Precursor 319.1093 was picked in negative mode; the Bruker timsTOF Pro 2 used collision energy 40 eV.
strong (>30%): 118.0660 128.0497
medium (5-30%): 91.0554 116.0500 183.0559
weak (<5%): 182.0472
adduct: [M-H]-
formula: C19H16N2O3
fragments: 183.0559 C11H7N2O-, 128.0497 C9H6N-, 118.0660 C8H8N-, 116.0500 C8H6N-, 91.0554 C7H7-
smiles: O=C(NC(Cc1ccccc1)C(=O)O)c1cccc2cccnc12
